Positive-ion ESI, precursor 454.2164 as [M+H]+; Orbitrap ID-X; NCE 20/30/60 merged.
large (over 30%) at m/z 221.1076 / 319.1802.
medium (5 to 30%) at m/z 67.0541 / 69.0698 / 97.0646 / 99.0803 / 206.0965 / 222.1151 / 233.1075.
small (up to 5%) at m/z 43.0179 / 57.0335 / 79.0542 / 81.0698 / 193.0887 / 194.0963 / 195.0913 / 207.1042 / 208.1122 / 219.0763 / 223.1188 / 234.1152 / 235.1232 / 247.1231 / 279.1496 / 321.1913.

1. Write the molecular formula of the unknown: C25H31N3O3S
2. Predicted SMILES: O=S1(=O)CCN(Cc2cc(NCC3CCOCC3)c3[nH]c(-c4ccccc4)cc3c2)CC1
